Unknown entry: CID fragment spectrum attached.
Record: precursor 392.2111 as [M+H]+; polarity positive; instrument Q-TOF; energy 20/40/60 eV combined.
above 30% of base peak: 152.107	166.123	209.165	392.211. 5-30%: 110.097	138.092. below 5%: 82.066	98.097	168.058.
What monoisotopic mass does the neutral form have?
391.2027
Which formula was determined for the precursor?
C21H31ClN3O2+
Base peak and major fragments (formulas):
209.165 C12H21N2O+, 166.123 C10H16NO+, 152.107 C9H14NO+
Determine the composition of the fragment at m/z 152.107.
C9H14NO+
Which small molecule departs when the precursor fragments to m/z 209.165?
C9H10ClNO
Chemical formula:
C21H30ClN3O2
From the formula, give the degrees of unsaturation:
8
What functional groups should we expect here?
amide; lactam; tertiary amine; benzene ring; piperidine; aryl chloride
Molecular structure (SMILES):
Cc1cc(C)c(NC(=O)C(C)N2CCC(N3CCCCC3=O)CC2)c(Cl)c1
